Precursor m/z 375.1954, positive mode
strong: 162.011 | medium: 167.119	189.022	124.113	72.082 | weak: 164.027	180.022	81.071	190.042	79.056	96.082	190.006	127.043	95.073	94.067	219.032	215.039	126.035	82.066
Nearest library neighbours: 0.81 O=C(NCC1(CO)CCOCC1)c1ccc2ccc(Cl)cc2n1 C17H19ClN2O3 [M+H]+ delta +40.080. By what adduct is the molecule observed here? [M+H]+. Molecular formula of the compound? C20H27ClN4O. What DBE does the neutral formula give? 9. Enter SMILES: CN(C)CCN1CCC(CNC(=O)c2ccc3ccc(Cl)cc3n2)CC1. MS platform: Bruker timsTOF Pro 2. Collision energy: 60 eV. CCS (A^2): 195.6.
